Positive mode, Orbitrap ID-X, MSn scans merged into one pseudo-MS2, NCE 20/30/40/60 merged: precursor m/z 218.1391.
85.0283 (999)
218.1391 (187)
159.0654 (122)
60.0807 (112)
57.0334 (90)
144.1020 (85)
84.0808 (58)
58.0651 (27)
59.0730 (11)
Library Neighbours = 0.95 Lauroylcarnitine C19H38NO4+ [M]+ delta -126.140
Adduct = [M]+
Formula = C10H20NO4+
Fragments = 159.0654 C7H11O4+; 85.0283 C4H5O2+; 60.0807 C3H10N+
Class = Lipids and lipid-like molecules > Fatty Acyls > Fatty acid esters
Np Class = Fatty acids > Fatty esters > Fatty acyl carnitines
Name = Propionyl-L-Carnitine
Smiles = CCC(=O)OC(CC(=O)O)C[N+](C)(C)C
Reported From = Homo sapiens
